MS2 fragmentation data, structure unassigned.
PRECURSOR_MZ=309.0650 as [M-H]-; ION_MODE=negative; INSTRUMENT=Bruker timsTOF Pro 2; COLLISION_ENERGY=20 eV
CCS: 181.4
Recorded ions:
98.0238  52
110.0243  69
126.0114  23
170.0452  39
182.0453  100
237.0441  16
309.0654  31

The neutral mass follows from [M-H]- as 309.0650 + 1.0073 = 310.0723 Da.
Formula: C14H15ClN2O4, +0.8 ppm, RDBE 8 (one of 65 candidates at 10 ppm).
Taking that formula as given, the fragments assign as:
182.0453 C8H8NO4-, loss of C6H6ClN
170.0452 C7H8NO4-, loss of C7H6ClN
126.0114 C6H5ClN-, loss of C8H9NO4
110.0243 C5H4NO2-, loss of C9H10ClNO2
98.0238 C4H4NO2-, loss of C10H10ClNO2
Substructure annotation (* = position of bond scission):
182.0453 *CC(CC(*)=O)C(=O)NCCC(=O)O
170.0452 *C(=O)CC(*)C(=O)NCCC(=O)O
126.0114 *N(*)c1ccc(Cl)cc1
110.0243 *C(=O)C1CC(=O)N(*)C1
Which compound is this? 3-{[1-(4-chlorophenyl)-5-oxopyrrolidin-3-yl]formamido}propanoic acid, C14H15ClN2O4, SMILES c1(N2CC(C(=O)NCCC(=O)O)CC2=O)ccc(Cl)cc1.
